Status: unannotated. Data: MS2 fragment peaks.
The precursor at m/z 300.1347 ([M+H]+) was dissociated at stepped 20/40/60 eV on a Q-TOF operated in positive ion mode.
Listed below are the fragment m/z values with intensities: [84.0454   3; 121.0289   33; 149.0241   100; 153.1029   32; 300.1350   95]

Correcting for [M+H]+, the parent compound comes out at 300.1347 - 1.0073 = 299.1274 Da.
Considering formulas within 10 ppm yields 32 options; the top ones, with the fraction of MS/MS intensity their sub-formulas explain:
C9H17N9OS -0.8 ppm, 100%
C16H17N3O3 +1.4 ppm, 100%
C13H18FN3O4 -2.4 ppm, 100%
C14H22NO4P -4.1 ppm, 100%
C11H18ClN7O +4.3 ppm, 100%
Fragment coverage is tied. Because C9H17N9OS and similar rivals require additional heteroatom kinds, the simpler C16H17N3O3 is chosen (+1.4 ppm; RDBE 10).
Annotated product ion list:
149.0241 C8H5O3+, loss of C8H13N3
121.0289 C7H5O2+, loss of C9H13N3O
Substructure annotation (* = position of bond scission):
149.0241 *C(=O)c1ccc2c(c1)OCO2
121.0289 *c1ccc2c(c1)OCO2
Verdict: N-[6-methyl-2-(propan-2-yl)pyrimidin-4-yl]-1,3-dioxaindane-5-carboxamide, formula C16H17N3O3, SMILES Cc1cc(NC(=O)c2ccc3c(c2)OCO3)nc(C(C)C)n1.
